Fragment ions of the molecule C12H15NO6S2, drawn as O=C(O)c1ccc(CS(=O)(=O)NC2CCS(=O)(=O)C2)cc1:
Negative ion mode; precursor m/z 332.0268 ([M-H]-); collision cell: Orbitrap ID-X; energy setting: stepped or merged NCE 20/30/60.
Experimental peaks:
332.0264[999] <C12H14NO6S2->
63.9619[851] <O2S->
214.0175[722] <C8H8NO4S->
78.9854[667] <CH3O2S->
252.0332[471] <C11H10NO4S->
170.0277[289] <C7H8NO2S->
79.9807[162] <H2NO2S->
79.9568[85] <O3S->
196.9820[82] <C4H7NO4S2->
197.9896[80] <C4H8NO4S2->
240.0333[78] <C10H10NO4S->
104.9885[75] <C2H3NO2S->
